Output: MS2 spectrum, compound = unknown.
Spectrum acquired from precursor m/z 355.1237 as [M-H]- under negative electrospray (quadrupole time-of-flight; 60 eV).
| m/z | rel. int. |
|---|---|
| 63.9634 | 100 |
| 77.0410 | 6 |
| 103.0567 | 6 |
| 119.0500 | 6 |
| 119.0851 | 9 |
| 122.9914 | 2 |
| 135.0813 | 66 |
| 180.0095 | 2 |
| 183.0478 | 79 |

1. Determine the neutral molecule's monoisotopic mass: 356.1307
2. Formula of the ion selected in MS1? C18H19N4O2S-
3. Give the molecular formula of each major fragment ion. 183.0478 C9H11O2S-, 119.0851 C9H11-, 103.0567 C8H7-, 77.0410 C6H5-, 63.9634 O2S-
4. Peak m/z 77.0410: C6H5-
5. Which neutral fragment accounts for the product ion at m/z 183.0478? C9H8N4
6. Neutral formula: C18H20N4O2S
7. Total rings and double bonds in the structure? 11
8. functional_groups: aniline nitrogen; sulfonamide; benzene ring
9. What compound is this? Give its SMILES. c1cccc(Cn2cc(NS(=O)(=O)c3ccccc3C(C)C)nn2)c1
10. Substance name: N-(1-benzyl-1H-1,2,3-triazol-4-yl)-2-(propan-2-yl)benzene-1-sulfonamide
